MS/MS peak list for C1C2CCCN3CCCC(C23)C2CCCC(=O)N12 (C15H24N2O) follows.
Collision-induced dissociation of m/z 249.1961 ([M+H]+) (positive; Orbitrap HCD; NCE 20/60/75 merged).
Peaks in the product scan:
{"masses": [55.0178, 55.0542, 67.0541, 70.0650, 79.0541, 81.0698, 84.0807, 93.0698, 96.0807, 98.0600, 112.0757, 120.0808, 136.1121, 150.1278, 152.1435, 249.1965],
 "heights": [3, 4, 4, 8, 4, 3, 7, 3, 4, 4, 5, 4, 3, 5, 8, 100],
 "assignment": ["C3H3O+", "C4H7+", "C5H7+", "C4H8N+", "C6H7+", "C6H9+", "C5H10N+", "C7H9+", "C6H10N+", "C5H8NO+", "C6H10NO+", "C8H10N+", "C9H14N+", "C10H16N+", "C10H18N+", "C15H25N2O+"]}
